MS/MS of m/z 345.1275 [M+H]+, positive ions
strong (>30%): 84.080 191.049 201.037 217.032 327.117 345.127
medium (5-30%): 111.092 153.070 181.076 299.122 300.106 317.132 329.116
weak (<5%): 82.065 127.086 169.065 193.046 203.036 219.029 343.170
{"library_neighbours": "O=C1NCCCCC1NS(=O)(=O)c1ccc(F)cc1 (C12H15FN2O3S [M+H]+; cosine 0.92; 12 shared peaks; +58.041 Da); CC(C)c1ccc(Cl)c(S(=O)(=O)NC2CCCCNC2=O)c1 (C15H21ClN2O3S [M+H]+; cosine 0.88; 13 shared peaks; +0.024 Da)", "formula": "C18H20N2O3S", "precursor_ion": "C18H21N2O3S+", "fragments": "327.117 C18H19N2O2S+; 201.037 C12H9OS+; 84.080 C5H10N+", "neutral_losses": "H2O (water) to 327.117", "smiles": "O=C1NCCCCC1NS(=O)(=O)c1ccc(-c2ccccc2)cc1", "name": "N-(2-oxoazepan-3-yl)-[1,1'-biphenyl]-4-sulfonamide", "instrument": "Bruker timsTOF Pro 2", "collision_energy": "20 eV", "ccs": "185.6"}
